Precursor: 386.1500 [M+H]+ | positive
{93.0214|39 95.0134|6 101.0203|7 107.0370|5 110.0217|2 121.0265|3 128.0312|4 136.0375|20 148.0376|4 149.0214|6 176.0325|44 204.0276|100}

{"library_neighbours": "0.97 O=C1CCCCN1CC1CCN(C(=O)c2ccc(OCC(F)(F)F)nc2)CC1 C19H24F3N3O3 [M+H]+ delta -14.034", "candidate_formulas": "C12H25Cl2F4N5 (+1.1 ppm), C18H19F4N3O2 (+3.6 ppm), C15H30Cl2N3O2P (-6.6 ppm), C12H25ClFN7O2S (-9.3 ppm); 106 CHNOPSFCl formulas within 10 ppm", "formula": "C18H19F4N3O2", "fragments": "204.0276 C8H5F3NO2+, 107.0370 C6H5NO+, 101.0203 C2H4F3O+, 93.0214 C5H3NO+", "smiles": "CN(C)C(CNC(=O)c1ccc(OCC(F)(F)F)nc1)c1cccc(F)c1", "name": "N-[2-(dimethylamino)-2-(3-fluorophenyl)ethyl]-6-(2,2,2-trifluoroethoxy)pyridine-3-carboxamide", "instrument": "Bruker timsTOF Pro 2", "collision_energy": "60 eV"}
